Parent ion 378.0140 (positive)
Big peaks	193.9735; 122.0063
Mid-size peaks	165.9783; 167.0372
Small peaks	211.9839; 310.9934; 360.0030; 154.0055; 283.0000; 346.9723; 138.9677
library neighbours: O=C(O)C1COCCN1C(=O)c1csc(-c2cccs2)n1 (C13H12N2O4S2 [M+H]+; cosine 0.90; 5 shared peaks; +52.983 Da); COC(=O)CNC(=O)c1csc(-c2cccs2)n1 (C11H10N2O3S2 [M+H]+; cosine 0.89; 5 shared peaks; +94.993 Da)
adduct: [M+H]+
neutral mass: 377.0059
formula: C16H12ClN3O2S2
groups: amide, benzene ring, thiophene, thiazole, aryl chloride
smiles: CNC(=O)c1ccc(Cl)c(NC(=O)c2csc(-c3cccs3)n2)c1
instrument: Bruker timsTOF Pro 2
collision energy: 40 eV
ccs: 191.0
